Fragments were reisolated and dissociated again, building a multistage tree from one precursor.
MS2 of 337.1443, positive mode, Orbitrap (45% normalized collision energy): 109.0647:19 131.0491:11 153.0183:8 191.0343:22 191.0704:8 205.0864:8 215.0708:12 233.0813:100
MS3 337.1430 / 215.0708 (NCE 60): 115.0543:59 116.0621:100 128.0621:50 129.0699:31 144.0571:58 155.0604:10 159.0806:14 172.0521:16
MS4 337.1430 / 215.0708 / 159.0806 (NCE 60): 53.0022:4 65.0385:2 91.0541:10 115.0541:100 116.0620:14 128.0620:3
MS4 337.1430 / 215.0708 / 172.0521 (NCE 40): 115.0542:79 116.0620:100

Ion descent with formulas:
C21H21O4+, minus C8H10O gives C13H11O3+, minus C2O2 gives C11H11O+
C21H21O4+, minus C8H10O gives C13H11O3+, minus C2H3O gives C11H8O2+
How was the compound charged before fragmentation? [M+H]+. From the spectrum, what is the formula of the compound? C21H20O4. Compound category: Pyranoflavonoids. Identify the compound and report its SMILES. COc1cc2c(c3c1C(=O)CC(c1ccccc1)O3)C1C(O2)C1(C)C.
